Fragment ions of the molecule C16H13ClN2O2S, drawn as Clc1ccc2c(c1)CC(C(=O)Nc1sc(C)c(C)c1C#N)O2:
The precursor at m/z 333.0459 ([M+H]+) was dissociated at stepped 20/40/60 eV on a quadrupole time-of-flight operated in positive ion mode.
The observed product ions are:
strong (>30%): 125.016 153.011 153.049
medium (5-30%): 151.033 163.033
